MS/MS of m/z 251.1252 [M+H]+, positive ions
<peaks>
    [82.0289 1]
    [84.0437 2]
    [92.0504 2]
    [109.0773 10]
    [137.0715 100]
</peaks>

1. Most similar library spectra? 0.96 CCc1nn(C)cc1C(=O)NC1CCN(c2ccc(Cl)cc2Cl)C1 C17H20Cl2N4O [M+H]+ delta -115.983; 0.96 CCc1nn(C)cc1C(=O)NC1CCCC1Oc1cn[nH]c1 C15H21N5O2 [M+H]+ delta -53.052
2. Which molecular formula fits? C10H14N6O2
3. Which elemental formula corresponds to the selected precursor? C10H15N6O2+
4. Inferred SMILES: O(C)c1nc(NC(=O)c2cn(C)nc2CC)n[nH]1
5. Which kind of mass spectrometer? Bruker timsTOF Pro 2
6. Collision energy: 20/40/60 eV combined
7. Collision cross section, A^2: 156.0
